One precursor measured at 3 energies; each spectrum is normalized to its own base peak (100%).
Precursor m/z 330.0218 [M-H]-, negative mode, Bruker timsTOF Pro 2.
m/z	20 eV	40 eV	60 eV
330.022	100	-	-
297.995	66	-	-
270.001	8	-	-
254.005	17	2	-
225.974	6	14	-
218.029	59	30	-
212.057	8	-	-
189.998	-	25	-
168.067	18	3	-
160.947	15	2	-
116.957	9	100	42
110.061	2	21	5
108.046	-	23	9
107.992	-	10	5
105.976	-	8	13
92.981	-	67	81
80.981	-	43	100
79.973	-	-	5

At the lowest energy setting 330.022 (C13H13ClNO5S-) is the base peak; at the highest, 80.981 (C4HS-) is.
{"fragments": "297.995 C12H9ClNO4S-, 254.005 C11H9ClNO2S-, 225.974 C9H5ClNO2S-, 218.029 C11H8NO2S-, 189.998 C9H4NO2S-, 168.067 C8H10NO3-, 116.957 C4H2ClS-, 110.061 C6H8NO-", "formula": "C13H14ClNO5S", "smiles": "COC(=O)C(NC(=O)c1ccc(Cl)s1)C1CC(C(=O)O)C1"}
